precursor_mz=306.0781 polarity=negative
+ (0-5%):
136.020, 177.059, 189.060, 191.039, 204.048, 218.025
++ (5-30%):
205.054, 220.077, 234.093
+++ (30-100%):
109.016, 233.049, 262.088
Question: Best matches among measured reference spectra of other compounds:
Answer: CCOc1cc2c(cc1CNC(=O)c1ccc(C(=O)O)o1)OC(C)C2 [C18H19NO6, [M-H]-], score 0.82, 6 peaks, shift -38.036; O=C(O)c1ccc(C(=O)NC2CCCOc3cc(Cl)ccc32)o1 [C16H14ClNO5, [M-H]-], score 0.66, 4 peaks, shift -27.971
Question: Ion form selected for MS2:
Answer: [M-H]-
Question: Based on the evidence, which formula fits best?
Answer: C15H14FNO5
Question: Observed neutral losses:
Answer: CO2 (carbon dioxide) to 262.088
Question: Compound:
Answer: 5-{[(4-ethoxy-3-fluorophenyl)methyl]carbamoyl}furan-2-carboxylic acid
Question: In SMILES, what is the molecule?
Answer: CCOc1ccc(CNC(=O)c2ccc(C(=O)O)o2)cc1F
Question: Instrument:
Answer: Bruker timsTOF Pro 2
Question: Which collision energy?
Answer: 20 eV
Question: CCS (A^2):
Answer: 194.6
